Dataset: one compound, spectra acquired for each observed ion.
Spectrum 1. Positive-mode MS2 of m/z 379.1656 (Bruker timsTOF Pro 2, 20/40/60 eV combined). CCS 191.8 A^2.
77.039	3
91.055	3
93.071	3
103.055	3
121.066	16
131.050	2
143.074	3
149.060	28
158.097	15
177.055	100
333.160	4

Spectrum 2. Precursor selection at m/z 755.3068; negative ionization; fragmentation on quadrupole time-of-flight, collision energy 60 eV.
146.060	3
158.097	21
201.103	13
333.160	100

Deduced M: 378.1583 from 379.1656 as [M+H]+; 378.1570 from 755.3068 as [2M-H]-.
formula: C22H22N2O4
fragments: from the [2M-H]- precursor, 333.160 C21H21N2O2-; 201.103 C12H13N2O-; 158.097 C11H12N-
smiles: CCc1cccc2c(CC(=O)NC(C(=O)O)c3ccc4c(c3)CCO4)c[nH]c12
